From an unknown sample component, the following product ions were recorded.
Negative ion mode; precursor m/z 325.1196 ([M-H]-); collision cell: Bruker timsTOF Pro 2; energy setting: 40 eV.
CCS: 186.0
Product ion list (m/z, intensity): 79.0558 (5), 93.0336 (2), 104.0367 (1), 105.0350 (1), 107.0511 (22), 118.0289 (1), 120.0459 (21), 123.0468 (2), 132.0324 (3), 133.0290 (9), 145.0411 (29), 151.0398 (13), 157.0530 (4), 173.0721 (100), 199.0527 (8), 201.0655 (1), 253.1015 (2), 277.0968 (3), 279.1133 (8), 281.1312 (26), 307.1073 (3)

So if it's [M-H]-, the molecule itself is 325.1196 + 1.0073 = 326.1269 Da.
The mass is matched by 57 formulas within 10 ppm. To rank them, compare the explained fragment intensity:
C18H18N2O4 +0.7 ppm, 100%
C15H19FN2O5 -2.8 ppm, 100%
C12H19N6O3P +3.8 ppm, 100%
C11H15FN8O3 +5.4 ppm, 100%
C11H18N8O2S -1.4 ppm, 99%
Fragment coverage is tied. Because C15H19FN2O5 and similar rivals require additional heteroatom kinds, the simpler C18H18N2O4 is chosen (+0.7 ppm; RDBE 11).
Main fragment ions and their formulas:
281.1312 C17H17N2O2-, loss of carbon dioxide (CO2)
279.1133 C17H15N2O2-, loss of formic acid (or H2O + CO) (CH2O2)
199.0527 C11H7N2O2-, loss of C7H10O2
173.0721 C10H9N2O-, loss of C8H8O3
151.0398 C8H7O3-, loss of C10H10N2O
145.0411 C8H5N2O-, loss of C10H12O3
133.0290 C8H5O2-, loss of C10H12N2O2
120.0459 C7H6NO-, loss of C11H11NO3
107.0511 C7H7O-, loss of C11H10N2O3
Each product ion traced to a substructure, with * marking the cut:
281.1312 *C1CC=CCC1C(=O)Nc1ccc2oc(C3CC3)nc2c1
279.1133 *C1CC=CCC1C(=O)Nc1ccc2oc(C3CC3)nc2c1
199.0527 *C(=O)Nc1ccc2oc(C3CC3)nc2c1
173.0721 *Nc1ccc2oc(C3CC3)nc2c1
Answer: C18H18N2O4, O=C(O)C1CC=CCC1C(=O)Nc1ccc2oc(C3CC3)nc2c1
